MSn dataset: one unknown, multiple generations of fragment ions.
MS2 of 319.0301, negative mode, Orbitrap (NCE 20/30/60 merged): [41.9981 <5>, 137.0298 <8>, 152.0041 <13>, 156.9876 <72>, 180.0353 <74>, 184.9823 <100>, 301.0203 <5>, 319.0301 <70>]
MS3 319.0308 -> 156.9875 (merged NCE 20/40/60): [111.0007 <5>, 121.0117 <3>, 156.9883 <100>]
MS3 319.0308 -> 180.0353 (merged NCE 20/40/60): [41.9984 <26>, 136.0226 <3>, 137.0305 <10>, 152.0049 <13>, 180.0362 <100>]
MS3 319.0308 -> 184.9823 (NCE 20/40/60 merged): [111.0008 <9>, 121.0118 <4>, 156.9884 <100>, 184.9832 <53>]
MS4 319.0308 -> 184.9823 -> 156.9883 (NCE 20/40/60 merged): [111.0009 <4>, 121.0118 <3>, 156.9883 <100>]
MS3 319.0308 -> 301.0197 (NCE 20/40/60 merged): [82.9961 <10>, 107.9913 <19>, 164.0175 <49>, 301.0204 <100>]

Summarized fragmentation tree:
C15H12ClN2O2S- -(C7H11ClO2)-> C8HN2S-
C15H12ClN2O2S- -(H2O)-> C15H10ClN2OS-
adduct: [M-H]-
formula: C15H13ClN2O2S
smiles: O=C(CSc1nc(=O)[nH]c2c1CCC2)c1ccc(Cl)cc1
